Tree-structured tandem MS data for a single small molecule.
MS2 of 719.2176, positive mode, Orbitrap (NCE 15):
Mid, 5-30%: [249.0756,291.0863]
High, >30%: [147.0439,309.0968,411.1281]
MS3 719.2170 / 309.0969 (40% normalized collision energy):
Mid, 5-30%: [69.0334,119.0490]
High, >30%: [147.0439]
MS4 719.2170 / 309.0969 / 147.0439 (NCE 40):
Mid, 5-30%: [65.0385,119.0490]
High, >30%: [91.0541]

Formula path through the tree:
C34H39O17+, minus C19H22O10 gives C15H17O7+, minus C6H10O5 gives C9H7O2+
Precursor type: [M+H]+. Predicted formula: C34H38O17. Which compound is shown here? Aloenin B. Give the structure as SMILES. COc1cc(-c2c(C)cc(OC3OC(CO)C(O)C(O)C3O)cc2OC2OC(CO)C(O)C(O)C2OC(=O)C=Cc2ccc(O)cc2)oc(=O)c1. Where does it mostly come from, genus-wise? Aloe.
